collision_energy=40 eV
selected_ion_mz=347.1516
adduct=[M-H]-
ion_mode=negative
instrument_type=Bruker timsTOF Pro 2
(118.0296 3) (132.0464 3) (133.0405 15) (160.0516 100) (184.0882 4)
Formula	C20H20N4O2
Fragments	160.0516 C8H6N3O-; 132.0464 C8H6NO-
Groups	amide; benzene ring
Smiles	O=C(COc1cccc(-n2cncn2)c1)NC(c1ccccc1)C1CC1
